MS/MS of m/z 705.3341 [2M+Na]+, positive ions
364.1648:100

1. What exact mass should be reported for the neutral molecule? 341.1739
2. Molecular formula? C19H23N3O3
3. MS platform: Bruker timsTOF Pro 2
4. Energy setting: stepped 20/40/60 eV
5. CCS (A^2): 275.0
